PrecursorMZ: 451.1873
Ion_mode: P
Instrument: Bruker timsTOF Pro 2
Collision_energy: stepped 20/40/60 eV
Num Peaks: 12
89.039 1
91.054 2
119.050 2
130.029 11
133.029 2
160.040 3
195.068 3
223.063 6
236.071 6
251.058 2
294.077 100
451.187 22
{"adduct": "[M+H]+", "formula": "C25H26N2O6", "smiles": "CCOC(=O)C1CCCN(C(=O)c2cc(CN3C(=O)c4ccccc4C3=O)ccc2OC)C1", "name": "ethyl 1-{5-[(1,3-dioxo-2,3-dihydro-1H-isoindol-2-yl)methyl]-2-methoxybenzoyl}piperidine-3-carboxylate"}
